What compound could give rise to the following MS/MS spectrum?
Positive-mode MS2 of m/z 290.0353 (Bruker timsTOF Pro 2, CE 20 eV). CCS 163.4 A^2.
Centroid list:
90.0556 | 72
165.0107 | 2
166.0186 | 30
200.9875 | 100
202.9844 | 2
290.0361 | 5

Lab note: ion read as [M+H]+, so M = 290.0353 - 1.0073 = 289.0280 Da.
Of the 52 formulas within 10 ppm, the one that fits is C12H13Cl2NO3 (+2.7 ppm, RDBE 6).
Taking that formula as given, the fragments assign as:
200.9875 C9H7Cl2O+, loss of C3H7NO2
90.0556 C3H8NO2+, loss of C9H6Cl2O
Confirmed: CN(CC(=O)O)C1c2cc(Cl)cc(Cl)c2CC1O (C12H13Cl2NO3).
